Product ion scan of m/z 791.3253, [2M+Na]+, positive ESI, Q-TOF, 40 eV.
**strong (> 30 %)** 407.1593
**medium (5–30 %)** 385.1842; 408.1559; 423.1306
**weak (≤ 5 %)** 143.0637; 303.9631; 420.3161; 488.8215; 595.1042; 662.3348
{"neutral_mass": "384.1685", "formula": "C21H24N2O5"}
